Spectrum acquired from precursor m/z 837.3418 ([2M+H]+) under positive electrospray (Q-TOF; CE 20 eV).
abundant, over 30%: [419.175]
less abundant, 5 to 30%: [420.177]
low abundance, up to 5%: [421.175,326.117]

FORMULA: C20H26N4O4S
PRECURSOR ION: C40H53N8O8S2+
SMILES: CCOc1ccncc1S(=O)(=O)N1CCCCC1CNC(=O)Nc1ccccc1
